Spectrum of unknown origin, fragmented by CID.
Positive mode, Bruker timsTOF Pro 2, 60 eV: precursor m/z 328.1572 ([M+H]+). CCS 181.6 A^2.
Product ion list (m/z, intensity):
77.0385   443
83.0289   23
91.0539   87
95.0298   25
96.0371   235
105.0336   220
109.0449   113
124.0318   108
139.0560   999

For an [M+H]+ ion, the uncharged species has mass 328.1572 - 1.0073 = 327.1499 Da.
Formula: C17H18FN5O, +1.2 ppm, RDBE 11 (one of 36 candidates at 10 ppm).
Which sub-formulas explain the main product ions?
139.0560 C8H8FO+, loss of C9H11N5
109.0449 C7H6F+, loss of C10H13N5O; fluorobenzyl
105.0336 C7H5O+, loss of C10H14FN5
96.0371 C6H5F+, loss of C11H14N5O
77.0385 C6H5+, loss of C11H14FN5O; phenyl
Substructure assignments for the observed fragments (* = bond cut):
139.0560 *Cc1ccc(OC)c(F)c1
109.0449 *Cc1ccc(*)c(F)c1
105.0336 *c1ccc(OC)c(*)c1
96.0371 *c1ccc(*)c(F)c1
Result: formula C17H18FN5O, SMILES COc1ccc(CN2CCN(c3nccnc3C#N)CC2)cc1F
